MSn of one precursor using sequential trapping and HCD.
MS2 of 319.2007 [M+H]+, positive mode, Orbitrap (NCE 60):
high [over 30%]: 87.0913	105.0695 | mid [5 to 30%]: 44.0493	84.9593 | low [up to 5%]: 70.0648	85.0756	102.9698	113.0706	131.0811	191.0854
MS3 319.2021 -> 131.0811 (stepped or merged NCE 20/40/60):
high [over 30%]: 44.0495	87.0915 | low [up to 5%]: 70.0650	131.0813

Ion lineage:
C18H27N2O3+ -(C13H16O)-> C5H11N2O2+
1. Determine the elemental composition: C18H26N2O3
2. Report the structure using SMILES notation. c1ccc(C)c(CC(=O)N2CCN(C(=O)OC(C)(C)C)CC2)c1
3. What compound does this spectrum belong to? tert-butyl 4-(2-o-tolylacetyl)piperazine-1-carboxylate
